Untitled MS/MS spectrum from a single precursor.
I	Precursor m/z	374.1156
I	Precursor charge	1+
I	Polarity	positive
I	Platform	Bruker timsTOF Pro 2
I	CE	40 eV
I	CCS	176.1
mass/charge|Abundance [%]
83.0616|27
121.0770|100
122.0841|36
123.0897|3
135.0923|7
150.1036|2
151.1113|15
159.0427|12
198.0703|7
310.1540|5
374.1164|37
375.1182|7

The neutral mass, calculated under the [M+H]+ assumption, is 374.1156 - 1.0073 = 373.1083 Da.
Formula: C16H18F3N3O2S, +3.1 ppm, RDBE 8 (one of 114 candidates at 10 ppm).
Top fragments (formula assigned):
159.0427 C8H6F3+, loss of C8H13N3O2S
83.0616 C4H7N2+, loss of C12H12F3NO2S
Best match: N-({5H,6H,7H,8H-imidazo[1,2-a]pyridin-7-yl}methyl)-1-[2-(trifluoromethyl)phenyl]methanesulfonamide (C16H18F3N3O2S), SMILES O=S(=O)(Cc1ccccc1C(F)(F)F)NCC1CCn2ccnc2C1
Isomers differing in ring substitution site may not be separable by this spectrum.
